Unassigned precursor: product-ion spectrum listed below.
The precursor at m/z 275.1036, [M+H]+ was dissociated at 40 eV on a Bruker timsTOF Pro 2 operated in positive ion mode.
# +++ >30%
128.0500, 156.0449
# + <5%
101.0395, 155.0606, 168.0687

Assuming [M+H]+, subtracting the adduct gives 275.1036 - 1.0073 = 274.0963 Da for the neutral.
Accurate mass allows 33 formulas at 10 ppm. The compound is C14H14N2O4 (+3.5 ppm, 9 rings plus double bonds).
Fragment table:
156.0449 C10H6NO+, loss of C4H9NO3
128.0500 C9H6N+, loss of C5H9NO4
Which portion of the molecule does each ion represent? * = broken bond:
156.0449 *C(=O)c1cccc2cccnc12
128.0500 *c1cccc2cccnc12
The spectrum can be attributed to (2R,3S)-3-hydroxy-2-[(quinolin-8-yl)formamido]butanoic acid, C14H14N2O4, N(C(=O)c1cccc2cccnc12)C(C(=O)O)C(C)O.
